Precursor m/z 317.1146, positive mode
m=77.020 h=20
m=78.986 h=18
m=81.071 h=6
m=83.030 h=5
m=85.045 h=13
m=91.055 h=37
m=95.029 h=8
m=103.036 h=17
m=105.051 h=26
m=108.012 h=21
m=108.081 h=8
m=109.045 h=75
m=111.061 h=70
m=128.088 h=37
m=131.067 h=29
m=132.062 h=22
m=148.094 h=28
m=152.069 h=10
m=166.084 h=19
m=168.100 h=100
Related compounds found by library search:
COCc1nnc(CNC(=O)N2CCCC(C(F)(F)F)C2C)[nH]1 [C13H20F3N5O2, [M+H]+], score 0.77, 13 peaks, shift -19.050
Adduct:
[M+H]+
What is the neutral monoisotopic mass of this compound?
316.1068
Elemental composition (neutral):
C11H19F3N2O3S
Annotated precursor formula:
C11H20F3N2O3S+
Structure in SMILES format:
CC1C(C(F)(F)F)CCCN1C(=O)CCNS(C)(=O)=O
Instrument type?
Bruker timsTOF Pro 2
Collision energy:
60 eV
Collision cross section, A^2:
165.7
